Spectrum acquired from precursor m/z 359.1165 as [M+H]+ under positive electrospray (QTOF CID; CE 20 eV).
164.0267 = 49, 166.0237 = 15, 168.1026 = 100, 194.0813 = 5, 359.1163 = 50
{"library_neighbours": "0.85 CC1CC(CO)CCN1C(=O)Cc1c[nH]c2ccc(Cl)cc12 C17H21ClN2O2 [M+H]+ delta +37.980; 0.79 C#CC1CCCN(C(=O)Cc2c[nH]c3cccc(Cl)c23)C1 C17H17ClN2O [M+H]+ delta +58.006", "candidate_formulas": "C19H19ClN2O3 (+2.2 ppm), C15H23N2O4PS (-6.7 ppm), C22H15FN2O2 (-7.1 ppm), C16H23ClN2O3S (-7.2 ppm), C13H17F2N6O2P (-7.4 ppm); 106 CHNOPSFCl formulas within 10 ppm", "formula": "C19H19ClN2O3", "groups": "amide; methoxy; benzene ring; indole; aryl chloride", "smiles": "COc1cc(OC)cc(N(C)C(=O)Cc2c[nH]c3ccc(Cl)cc23)c1"}
